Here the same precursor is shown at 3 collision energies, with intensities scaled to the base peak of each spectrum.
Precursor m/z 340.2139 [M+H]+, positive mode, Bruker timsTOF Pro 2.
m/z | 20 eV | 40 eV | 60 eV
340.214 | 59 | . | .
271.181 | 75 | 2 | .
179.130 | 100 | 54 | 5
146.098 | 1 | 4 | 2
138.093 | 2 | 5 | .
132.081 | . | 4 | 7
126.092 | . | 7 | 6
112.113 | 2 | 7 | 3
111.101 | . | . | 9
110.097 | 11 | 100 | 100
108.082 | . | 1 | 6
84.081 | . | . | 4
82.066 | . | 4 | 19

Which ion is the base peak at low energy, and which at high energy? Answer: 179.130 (C9H15N4+) and 110.097 (C7H12N+), respectively.
Formula: C19H25N5O
Smiles: C(C1CCCN1C(C)C(=O)N1CCc2ccccc2C1)n1cncn1
Name: 1-(1,2,3,4-tetrahydroisoquinolin-2-yl)-2-{2-[(1H-1,2,4-triazol-1-yl)methyl]pyrrolidin-1-yl}propan-1-one
